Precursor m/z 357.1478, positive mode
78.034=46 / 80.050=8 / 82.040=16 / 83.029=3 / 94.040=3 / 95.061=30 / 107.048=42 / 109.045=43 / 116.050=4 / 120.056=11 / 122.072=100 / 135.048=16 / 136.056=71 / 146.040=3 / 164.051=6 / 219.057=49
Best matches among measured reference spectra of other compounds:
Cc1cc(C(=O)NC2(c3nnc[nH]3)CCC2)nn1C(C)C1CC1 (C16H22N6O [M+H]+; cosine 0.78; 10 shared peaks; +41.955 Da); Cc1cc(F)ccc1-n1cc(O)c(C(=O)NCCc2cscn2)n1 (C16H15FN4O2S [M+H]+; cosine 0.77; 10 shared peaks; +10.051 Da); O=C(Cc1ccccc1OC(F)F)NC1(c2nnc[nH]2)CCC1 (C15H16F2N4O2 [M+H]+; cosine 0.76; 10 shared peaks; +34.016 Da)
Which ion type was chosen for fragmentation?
[M+H]+
Candidate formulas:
C24H20O3 (-2.0 ppm), C17H17FN6O2 (+2.3 ppm), C18H22F2O5 (-8.4 ppm); 80 CHNOPSFCl formulas within 10 ppm
What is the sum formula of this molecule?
C17H17FN6O2
Which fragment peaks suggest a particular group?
109.045 = fluorobenzyl
Assigned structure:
Cc1cc(F)ccc1-n1cc(O)c(C(=O)NC2(c3nnc[nH]3)CCC2)n1
Which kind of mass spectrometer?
Bruker timsTOF Pro 2
Collision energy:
60 eV
Collision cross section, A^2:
190.4
